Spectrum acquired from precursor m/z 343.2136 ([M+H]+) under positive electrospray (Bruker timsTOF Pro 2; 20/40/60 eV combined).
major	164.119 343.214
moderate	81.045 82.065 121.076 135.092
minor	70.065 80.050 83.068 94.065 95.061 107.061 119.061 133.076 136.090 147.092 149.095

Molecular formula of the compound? C19H26N4O2. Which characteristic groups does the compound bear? amide; tertiary amine; benzene ring; piperidine; pyrazole. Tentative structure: Cc1cccc(OCCNC(=O)CN2CCCC(c3ccn[nH]3)C2)c1.
